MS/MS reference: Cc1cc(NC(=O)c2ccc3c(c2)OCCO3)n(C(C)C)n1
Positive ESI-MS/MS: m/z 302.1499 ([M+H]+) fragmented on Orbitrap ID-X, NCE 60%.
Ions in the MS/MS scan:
#m/z,intensité
242.092,29
186.066,3
163.038,100
153.054,3
137.059,4
131.085,3
124.050,14
107.012,5
105.069,7
79.054,3
